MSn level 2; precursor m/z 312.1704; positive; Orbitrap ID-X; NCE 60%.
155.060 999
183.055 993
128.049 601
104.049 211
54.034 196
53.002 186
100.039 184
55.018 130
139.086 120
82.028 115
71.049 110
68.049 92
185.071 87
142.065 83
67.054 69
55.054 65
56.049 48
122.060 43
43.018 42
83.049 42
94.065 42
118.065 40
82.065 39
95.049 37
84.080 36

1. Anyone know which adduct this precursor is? [M+H]+
2. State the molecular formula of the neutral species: C18H21N3O2
3. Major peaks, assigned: 183.055 C11H7N2O+, 155.060 C10H7N2+, 82.028 C4H4NO+, 71.049 C4H7O+, 68.049 C4H6N+, 55.018 C3H3O+, 54.034 C3H4N+, 53.002 C3HO+
4. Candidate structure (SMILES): CCN(CC1CCCO1)C(=O)c1cnc(-c2ccccc2)nc1
